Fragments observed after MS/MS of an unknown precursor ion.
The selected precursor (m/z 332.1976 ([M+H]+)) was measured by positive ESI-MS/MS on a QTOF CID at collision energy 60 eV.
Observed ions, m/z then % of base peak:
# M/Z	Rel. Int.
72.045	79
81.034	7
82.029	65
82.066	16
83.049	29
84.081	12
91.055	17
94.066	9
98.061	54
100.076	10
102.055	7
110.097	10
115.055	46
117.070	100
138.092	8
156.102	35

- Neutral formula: C18H25N3O3
- Predicted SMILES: CN(C)C(=O)C1CCC(CNC(=O)NC2Cc3ccccc3C2)O1
